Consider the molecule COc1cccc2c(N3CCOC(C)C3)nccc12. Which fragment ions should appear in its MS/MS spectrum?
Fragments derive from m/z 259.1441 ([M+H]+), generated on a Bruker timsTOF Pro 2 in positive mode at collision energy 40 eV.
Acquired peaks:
**Intermediate (5-30%)** 130.065 [C9H8N+] / 201.102 [C12H13N2O+]
**Dominant (above 30% of base peak)** 145.053 [C9H7NO+] / 158.084 [C10H10N2+] / 185.071 [C11H9N2O+] / 186.079 [C11H10N2O+] / 199.087 [C12H11N2O+] / 200.094 [C12H12N2O+]
